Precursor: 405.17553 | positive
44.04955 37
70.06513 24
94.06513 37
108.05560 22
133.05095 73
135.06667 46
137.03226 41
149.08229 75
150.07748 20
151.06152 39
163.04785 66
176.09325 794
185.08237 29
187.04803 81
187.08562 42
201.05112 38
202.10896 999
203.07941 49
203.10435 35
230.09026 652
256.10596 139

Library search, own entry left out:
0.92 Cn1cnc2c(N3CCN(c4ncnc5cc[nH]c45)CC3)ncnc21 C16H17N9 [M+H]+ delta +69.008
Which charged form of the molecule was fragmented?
[M+H]+
Q: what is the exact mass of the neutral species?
404.1685
Predicted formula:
C18H19F3N8
Which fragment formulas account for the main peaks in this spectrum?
256.10596 C12H13F3N3+; 230.09026 C10H11F3N3+; 202.10896 C10H12N5+; 187.04803 C8H6F3N2+; 176.09325 C8H10N5+; 135.06667 C6H7N4+; 133.05095 C6H5N4+; 44.04955 C2H6N+
What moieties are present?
piperazine; imidazole; pyrimidine; trifluoromethyl
Output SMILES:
Cn1cnc2c(N3CCN(c4cc(C(F)(F)F)nc(C5CC5)n4)CC3)ncnc21
Q: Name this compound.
6-{4-[2-cyclopropyl-6-(trifluoromethyl)pyrimidin-4-yl]piperazin-1-yl}-9-methyl-9H-purine
Instrument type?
Orbitrap ID-X
CE:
NCE 60
